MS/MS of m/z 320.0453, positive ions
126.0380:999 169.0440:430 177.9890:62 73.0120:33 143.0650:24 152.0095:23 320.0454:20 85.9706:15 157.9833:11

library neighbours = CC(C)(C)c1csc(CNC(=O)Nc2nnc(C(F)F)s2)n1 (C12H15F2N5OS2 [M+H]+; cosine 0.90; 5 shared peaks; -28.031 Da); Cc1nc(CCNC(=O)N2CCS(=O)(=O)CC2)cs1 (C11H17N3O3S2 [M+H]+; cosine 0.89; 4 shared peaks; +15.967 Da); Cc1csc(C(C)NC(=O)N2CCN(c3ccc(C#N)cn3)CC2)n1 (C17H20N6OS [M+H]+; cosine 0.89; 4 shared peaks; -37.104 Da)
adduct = [M+H]+
neutral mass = 319.0373
candidate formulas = C15H6ClN7 (+2.2 ppm), C10H11F2N5OS2 (+2.2 ppm), C9H15F2NO5S2 (+6.4 ppm); 76 CHNOPSFCl formulas within 10 ppm
formula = C10H11F2N5OS2
rdbe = 7
smiles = Cc1csc(C(C)NC(=O)Nc2nnc(C(F)F)s2)n1
instrument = Bruker timsTOF Pro 2
collision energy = 20/40/60 eV combined
ccs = 167.1
